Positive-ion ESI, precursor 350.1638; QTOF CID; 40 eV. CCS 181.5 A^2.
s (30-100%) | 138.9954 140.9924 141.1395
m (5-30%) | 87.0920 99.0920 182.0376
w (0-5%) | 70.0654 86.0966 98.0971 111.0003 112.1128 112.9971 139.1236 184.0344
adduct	[M+H]+
formula	C18H24ClN3O2
rdbe	8
groups	amide, tertiary amine, benzene ring, piperazine, aryl chloride
smiles	CC(NC(=O)c1ccc(Cl)cc1)C(=O)N1CCN(C2CCC2)CC1
